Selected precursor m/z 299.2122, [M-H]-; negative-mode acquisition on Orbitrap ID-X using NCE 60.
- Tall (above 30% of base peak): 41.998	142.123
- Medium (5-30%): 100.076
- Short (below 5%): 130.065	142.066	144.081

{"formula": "C19H28N2O", "smiles": "CCCC(CCC)C(=O)NCCc1c[nH]c2ccc(C)cc12"}
